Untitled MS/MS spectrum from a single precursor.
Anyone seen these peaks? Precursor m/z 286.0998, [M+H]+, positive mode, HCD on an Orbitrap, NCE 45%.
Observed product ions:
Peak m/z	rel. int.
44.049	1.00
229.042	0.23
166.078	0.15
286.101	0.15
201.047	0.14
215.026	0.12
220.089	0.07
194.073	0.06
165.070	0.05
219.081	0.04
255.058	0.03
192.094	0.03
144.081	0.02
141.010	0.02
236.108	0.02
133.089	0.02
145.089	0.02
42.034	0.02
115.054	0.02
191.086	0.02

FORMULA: C17H16ClNO
SMILES: C12CN(C)CC1c1ccccc1Oc1ccc(Cl)cc12
NAME: Asenapine
